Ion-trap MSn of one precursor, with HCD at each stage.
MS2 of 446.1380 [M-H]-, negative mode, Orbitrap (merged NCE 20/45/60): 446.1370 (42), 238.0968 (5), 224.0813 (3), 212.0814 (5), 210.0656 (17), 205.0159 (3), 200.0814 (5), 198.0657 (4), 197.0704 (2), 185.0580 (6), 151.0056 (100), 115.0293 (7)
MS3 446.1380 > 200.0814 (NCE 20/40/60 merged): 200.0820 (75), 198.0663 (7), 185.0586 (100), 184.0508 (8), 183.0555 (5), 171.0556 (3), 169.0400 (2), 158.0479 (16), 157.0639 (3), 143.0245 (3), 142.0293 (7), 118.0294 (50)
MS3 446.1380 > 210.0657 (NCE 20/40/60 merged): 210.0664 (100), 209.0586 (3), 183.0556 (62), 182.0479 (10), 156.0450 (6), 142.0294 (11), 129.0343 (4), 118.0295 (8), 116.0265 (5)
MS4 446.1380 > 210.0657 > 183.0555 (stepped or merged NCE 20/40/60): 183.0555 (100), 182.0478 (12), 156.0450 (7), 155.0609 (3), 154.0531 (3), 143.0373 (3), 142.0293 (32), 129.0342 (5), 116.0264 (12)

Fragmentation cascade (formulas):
C24H21ClN5O2- -(C13H11ClN2O)-> C11H10N3O-
C24H21ClN5O2- -(C12H13ClN2O)-> C12H8N3O- -(CHN)-> C11H7N2O-
{"formula": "C24H22ClN5O2", "smiles": "COc1ccc(-c2cc(N3CCC(C(=O)Nc4cc(Cl)ccc4C#N)CC3)ncn2)cc1"}
